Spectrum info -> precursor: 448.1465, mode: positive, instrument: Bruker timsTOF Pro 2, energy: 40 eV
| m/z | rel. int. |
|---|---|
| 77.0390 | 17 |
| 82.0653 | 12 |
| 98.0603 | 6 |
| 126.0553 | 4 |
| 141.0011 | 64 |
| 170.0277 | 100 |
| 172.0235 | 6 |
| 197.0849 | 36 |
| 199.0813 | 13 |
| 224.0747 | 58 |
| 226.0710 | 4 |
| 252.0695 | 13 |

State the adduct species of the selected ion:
[M+H]+
Neutral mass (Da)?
447.1383
Elemental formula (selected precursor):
C22H27ClN3O3S+
What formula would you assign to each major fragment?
224.0747 C11H14NO2S+, 197.0849 C10H14ClN2+, 170.0277 C7H8NO2S+, 141.0011 C6H5O2S+, 77.0390 C6H5+
Annotation, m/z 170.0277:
C7H8NO2S+
Q: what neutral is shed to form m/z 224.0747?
C11H13ClN2O
Peaks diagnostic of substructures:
77.0390 = phenyl
Suggest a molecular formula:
C22H26ClN3O3S
Double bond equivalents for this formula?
11
Functional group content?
amide; aniline nitrogen; sulfonamide; benzene ring; piperidine; piperazine; aryl chloride
Proposed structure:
O=C(C1CCN(S(=O)(=O)c2ccccc2)CC1)N1CCN(c2cccc(Cl)c2)CC1
